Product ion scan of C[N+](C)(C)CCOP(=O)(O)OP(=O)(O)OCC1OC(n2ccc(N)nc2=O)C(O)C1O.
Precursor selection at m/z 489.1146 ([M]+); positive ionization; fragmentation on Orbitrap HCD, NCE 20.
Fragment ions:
```
mz:184.074; intensity:0.55; annotation:C5H15NO4P+
mz:226.082; intensity:0.13; annotation:C9H12N3O4+
mz:264.040; intensity:1.00
mz:360.062; intensity:0.32; annotation:C10H20NO9P2+
mz:378.073; intensity:0.13; annotation:C10H22NO10P2+
```
